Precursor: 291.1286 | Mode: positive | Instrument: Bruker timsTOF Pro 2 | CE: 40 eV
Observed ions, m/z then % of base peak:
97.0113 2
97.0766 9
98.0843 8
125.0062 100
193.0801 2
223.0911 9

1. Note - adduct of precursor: [M+H]+
2. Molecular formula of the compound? C14H18N4OS
3. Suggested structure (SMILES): Cc1ccc(C(=O)N2CCN(C)C(c3ncc[nH]3)C2)s1
